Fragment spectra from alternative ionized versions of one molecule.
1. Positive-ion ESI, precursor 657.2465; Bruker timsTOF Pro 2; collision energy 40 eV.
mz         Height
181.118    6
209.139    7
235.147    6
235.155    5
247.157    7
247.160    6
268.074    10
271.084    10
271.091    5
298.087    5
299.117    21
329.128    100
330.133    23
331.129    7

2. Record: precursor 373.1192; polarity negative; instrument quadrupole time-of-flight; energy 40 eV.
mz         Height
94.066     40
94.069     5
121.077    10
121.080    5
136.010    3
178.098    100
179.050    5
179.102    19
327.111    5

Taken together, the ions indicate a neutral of 328.1196 from 657.2465 as [2M+H]+, 328.1210 from 373.1192 as [M+HCOO]-.
- Empirical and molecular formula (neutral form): C13H20N4O4S
- Fragment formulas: from the [M+HCOO]- precursor, 327.111 C13H19N4O4S-, 178.098 C9H12N3O-, 121.077 C7H9N2-, 94.066 C6H8N-
- Deduced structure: C(=O)(NC)C1CN(S(=O)(=O)C2COC2)CC1c1cnn(C)c1
